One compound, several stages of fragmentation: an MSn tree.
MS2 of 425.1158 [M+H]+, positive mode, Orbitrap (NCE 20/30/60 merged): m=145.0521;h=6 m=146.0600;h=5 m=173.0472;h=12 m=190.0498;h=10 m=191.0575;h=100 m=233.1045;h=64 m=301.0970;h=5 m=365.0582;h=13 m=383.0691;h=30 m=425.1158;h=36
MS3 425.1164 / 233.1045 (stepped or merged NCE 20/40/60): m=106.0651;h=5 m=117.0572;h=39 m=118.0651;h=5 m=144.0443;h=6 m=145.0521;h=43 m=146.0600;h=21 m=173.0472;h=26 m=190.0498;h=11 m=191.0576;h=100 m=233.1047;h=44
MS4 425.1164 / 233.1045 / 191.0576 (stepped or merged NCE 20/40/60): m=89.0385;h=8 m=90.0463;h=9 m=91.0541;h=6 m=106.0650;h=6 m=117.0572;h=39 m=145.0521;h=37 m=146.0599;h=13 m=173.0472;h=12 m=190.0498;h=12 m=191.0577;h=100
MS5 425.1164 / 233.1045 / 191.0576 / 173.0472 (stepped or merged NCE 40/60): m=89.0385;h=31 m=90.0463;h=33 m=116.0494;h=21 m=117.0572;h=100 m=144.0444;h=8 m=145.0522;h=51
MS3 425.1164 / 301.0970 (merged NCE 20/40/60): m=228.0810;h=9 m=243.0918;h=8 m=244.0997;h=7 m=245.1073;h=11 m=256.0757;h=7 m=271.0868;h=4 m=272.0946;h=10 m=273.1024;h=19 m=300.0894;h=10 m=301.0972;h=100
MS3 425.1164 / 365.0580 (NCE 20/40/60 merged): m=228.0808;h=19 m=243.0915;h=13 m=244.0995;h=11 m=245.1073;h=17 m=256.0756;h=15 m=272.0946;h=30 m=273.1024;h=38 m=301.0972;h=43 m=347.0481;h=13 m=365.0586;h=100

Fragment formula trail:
C22H21N2O5S+, minus C9H6NO2S gives C13H15NO3+, minus C3H6 gives C10H9NO3+, minus H2O gives C10H7NO2+
C22H21N2O5S+, minus C3H8O gives C19H13N2O4S+
formula: C22H20N2O5S
smiles: c1(C)oc2ccc(NS(=O)(=O)c3cccc4cccnc34)cc2c1C(=O)OC(C)C
